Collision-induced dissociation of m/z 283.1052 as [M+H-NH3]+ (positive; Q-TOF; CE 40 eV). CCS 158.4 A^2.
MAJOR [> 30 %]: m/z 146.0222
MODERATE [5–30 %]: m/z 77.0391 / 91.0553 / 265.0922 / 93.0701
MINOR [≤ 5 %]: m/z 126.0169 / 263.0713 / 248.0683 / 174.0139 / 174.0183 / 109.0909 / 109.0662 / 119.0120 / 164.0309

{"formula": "C14H16F3N3O", "groups": "amide, primary amine, pyridine, trifluoromethyl", "smiles": "NC1CC(NC(=O)c2cc(C(F)(F)F)ccn2)C12CCC2"}
